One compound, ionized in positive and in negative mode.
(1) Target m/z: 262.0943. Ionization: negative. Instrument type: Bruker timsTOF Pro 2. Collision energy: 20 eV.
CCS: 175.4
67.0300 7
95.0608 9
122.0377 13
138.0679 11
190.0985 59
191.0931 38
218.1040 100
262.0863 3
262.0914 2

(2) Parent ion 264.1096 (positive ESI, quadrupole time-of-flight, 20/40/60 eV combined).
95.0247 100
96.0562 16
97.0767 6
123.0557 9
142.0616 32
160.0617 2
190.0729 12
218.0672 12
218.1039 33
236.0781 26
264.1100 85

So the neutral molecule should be 263.1016 from 262.0943 as [M-H]-; 263.1023 from 264.1096 as [M+H]+.
1. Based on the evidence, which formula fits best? C11H13N5O3
2. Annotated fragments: from the [M-H]- precursor, 218.1040 C10H12N5O-; 138.0679 C6H8N3O-; 95.0608 C5H7N2-; 67.0300 C3H3N2-
3. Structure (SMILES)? CCn1nccc1C(=O)Nc1cnn(CC(=O)O)c1
